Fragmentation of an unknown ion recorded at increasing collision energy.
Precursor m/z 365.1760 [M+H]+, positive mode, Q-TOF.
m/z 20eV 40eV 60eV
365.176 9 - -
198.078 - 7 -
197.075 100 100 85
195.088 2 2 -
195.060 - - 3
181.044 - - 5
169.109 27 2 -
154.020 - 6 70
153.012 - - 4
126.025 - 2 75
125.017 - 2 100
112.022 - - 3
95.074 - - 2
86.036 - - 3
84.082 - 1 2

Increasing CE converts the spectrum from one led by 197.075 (C9H13N2OS+) to one led by 125.017 (C5H5N2S+).
Neutral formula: C16H24N6O2S
Report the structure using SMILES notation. Cc1nc(CC(C)C)c(NC(=O)N2CCC(n3cn[nH]c3=O)CC2)s1
